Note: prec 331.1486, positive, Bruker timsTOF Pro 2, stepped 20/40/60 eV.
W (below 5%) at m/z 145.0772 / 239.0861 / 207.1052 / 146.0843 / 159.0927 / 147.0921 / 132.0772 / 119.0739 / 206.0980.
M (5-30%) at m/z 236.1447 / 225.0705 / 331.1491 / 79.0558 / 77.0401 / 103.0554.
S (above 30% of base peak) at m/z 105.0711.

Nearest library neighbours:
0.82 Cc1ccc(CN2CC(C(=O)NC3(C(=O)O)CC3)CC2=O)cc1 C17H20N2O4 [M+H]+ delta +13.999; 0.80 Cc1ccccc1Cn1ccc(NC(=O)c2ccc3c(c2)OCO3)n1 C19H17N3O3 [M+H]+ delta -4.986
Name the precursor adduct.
[M+H]+
Top-ranked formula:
C18H22N2O2S
PRECURSOR_FORMULA:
C18H23N2O2S+
Is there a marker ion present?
77.0401 = phenyl
Groups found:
aniline nitrogen, sulfonamide, benzene ring
Structure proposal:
Cc1cccc(CNc2cccc3c2CCN(S(C)(=O)=O)C3)c1
Compound:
2-methanesulfonyl-N-[(3-methylphenyl)methyl]-1,2,3,4-tetrahydroisoquinolin-5-amine
